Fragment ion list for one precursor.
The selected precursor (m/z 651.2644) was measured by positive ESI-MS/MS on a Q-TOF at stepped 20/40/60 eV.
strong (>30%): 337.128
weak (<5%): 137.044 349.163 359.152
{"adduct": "[2M+Na]+", "formula": "C16H18N4O3", "groups": "amide, methoxy, benzene ring", "smiles": "COc1cc2c(cc1OC)CN(C(=O)c1nccnc1N)CC2"}
